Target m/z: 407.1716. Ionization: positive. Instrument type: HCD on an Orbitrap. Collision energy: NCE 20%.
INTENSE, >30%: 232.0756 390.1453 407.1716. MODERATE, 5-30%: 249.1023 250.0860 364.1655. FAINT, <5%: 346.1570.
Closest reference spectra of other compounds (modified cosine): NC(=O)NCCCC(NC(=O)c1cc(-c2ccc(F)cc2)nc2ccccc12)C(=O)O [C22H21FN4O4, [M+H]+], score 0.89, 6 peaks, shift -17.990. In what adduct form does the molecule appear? [M+H]+. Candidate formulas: C21H30Cl2F2O (+0.4 ppm), C22H22N4O4 (+0.5 ppm), C17H23ClN8O2 (+2.6 ppm); 72 CHNOPSFCl formulas within 5 ppm. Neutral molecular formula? C22H22N4O4. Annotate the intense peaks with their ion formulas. 390.1453 C22H20N3O4+, 364.1655 C21H22N3O3+, 249.1023 C16H13N2O+, 232.0756 C16H10NO+. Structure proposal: NC(=O)NCCCC(NC(=O)c1cc(-c2ccccc2)nc2ccccc12)C(=O)O. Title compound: EiM08-12208.
